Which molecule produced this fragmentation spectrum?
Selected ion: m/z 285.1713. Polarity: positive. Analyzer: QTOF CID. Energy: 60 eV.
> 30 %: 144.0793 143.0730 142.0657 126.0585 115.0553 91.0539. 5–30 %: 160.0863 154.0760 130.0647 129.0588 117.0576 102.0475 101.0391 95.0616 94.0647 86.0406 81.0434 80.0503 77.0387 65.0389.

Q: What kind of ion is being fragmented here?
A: [M+H]+
Q: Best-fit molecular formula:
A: C16H20N4O
Q: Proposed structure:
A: Cc1ccccc1-n1cc(CN2CC(O)C3(CC3)C2)nn1
